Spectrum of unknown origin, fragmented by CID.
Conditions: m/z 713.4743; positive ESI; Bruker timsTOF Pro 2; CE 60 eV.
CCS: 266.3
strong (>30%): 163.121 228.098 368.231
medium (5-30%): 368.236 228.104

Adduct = [2M+Na]+
Formula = C20H31N3O2
Smiles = CC(C)Oc1ccc(CCNC(=O)N2CCC3CCC(C2)N3C)cc1
Name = 9-methyl-N-{2-[4-(propan-2-yloxy)phenyl]ethyl}-3,9-diazabicyclo[4.2.1]nonane-3-carboxamide
